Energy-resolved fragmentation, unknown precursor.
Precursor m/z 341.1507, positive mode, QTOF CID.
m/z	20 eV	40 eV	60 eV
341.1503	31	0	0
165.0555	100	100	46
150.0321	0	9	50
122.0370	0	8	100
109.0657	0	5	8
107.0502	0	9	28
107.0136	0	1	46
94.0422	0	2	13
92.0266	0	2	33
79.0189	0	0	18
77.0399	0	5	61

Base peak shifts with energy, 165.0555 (C9H9O3+) first, then 122.0370 (C7H6O2+) at the top of the ramp.
Precursor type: [M+H]+. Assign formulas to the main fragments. 165.0555 C9H9O3+; 122.0370 C7H6O2+; 107.0502 C7H7O+; 94.0422 C6H6O+; 92.0266 C6H4O+; 77.0399 C6H5+. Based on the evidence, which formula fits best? C19H20N2O4. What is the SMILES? COc1ccc(OC)c(C(=O)N2CCCc3c(C(N)=O)cccc32)c1.
